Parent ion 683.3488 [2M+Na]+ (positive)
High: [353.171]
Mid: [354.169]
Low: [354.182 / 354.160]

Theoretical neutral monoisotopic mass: 330.1804. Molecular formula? C16H22N6O2. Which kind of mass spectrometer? Bruker timsTOF Pro 2. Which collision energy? 40 eV. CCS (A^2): 257.7.
